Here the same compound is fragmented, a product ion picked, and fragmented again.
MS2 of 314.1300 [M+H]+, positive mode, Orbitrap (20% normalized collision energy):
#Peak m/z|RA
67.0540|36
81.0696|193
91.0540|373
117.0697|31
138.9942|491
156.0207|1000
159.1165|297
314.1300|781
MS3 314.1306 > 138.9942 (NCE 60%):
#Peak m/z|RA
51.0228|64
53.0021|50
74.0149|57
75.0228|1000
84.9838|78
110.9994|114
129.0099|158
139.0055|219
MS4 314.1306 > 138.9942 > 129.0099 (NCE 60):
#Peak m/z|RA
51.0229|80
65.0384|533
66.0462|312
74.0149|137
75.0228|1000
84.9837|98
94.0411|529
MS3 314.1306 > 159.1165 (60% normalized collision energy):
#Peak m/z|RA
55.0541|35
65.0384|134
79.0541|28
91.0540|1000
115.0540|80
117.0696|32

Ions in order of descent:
C19H21ClNO+ -(C12H17N)-> C7H4ClO+
C19H21ClNO+ -(C7H6ClNO)-> C12H15+
formula	C19H20ClNO
name	4-chloro-N-[(1-phenylcyclopentyl)methyl]benzamide
smiles	O=C(NCC1(c2ccccc2)CCCC1)c1ccc(Cl)cc1
